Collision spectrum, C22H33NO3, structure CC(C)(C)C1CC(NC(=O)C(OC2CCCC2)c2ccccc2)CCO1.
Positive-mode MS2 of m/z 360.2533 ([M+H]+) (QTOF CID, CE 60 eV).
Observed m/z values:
77.0400:11 79.0556:36 81.0710:28 91.0554:100 95.0865:10 105.0709:10 106.0663:68 109.1026:9
CCS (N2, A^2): 193.7
